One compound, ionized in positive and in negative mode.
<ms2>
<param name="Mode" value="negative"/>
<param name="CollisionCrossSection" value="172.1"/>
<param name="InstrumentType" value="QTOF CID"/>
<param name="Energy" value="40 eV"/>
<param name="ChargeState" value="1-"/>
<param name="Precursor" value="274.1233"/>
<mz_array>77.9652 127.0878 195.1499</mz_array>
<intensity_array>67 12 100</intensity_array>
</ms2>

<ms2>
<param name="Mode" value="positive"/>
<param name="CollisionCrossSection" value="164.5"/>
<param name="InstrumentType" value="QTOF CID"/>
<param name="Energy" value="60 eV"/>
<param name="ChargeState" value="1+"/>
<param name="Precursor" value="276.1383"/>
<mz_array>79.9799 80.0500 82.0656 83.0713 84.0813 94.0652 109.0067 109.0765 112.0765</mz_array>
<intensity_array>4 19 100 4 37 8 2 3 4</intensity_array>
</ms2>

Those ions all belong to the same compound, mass 275.1306 from 274.1233 as [M-H]-, 275.1310 from 276.1383 as [M+H]+.
Q: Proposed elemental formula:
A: C11H21N3O3S
Q: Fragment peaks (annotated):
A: from the [M-H]- precursor, 195.1499 C11H19N2O-, 127.0878 C6H11N2O-, 77.9652 NO2S-
Q: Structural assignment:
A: NS(=O)(=O)N1CCC(C(=O)NC2CCCC2)CC1
